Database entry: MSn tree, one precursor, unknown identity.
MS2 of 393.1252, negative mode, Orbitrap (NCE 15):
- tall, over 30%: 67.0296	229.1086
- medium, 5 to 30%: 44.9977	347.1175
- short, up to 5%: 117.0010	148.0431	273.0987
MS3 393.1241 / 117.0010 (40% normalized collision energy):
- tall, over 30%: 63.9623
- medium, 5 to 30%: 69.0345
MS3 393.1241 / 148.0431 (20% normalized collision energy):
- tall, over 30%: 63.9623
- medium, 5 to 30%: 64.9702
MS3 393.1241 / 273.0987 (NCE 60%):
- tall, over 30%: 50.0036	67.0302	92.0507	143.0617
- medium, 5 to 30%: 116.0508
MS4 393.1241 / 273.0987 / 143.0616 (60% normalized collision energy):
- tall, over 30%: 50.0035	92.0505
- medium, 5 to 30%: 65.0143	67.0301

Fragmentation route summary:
C17H21N4O5S-, minus C13H16N4O3 gives C4H5O2S-
C17H21N4O5S-, minus C12H11N3O3 gives C5H10NO2S-
- What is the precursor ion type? [M+HCOO]-
- Formula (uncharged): C16H20N4O3S
- Give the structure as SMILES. CN(C(=O)NCc1ccccc1-n1ccnc1)C1CCS(=O)(=O)C1
